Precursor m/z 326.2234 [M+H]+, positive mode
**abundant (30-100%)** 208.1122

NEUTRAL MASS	325.2154
FORMULA	C20H27N3O
FRAGMENTS	208.1122 C15H14N+
NAME	1-[(2-{[(9-ethyl-9H-carbazol-3-yl)methyl]amino}ethyl)amino]propan-2-ol
SMILES	CCn1c2ccccc2c2cc(CNCCNCC(C)O)ccc21
INSTRUMENT	Orbitrap ID-X
COLLISION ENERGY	15% (normalized)
